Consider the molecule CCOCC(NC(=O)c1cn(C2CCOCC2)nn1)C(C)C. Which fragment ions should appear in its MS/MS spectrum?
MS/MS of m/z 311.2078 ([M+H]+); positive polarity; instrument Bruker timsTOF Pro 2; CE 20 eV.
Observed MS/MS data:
Abundant at m/z 265.166 [C13H21N4O2+],311.208 [C15H27N4O3+].
Less abundant at m/z 132.139 [C7H18NO+],153.103,197.104 [C8H13N4O2+],209.104 [C9H13N4O2+].
Low abundance at m/z 180.078 [C8H10N3O2+],207.150,237.161,254.164,255.171,255.207.
Collision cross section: 180.3
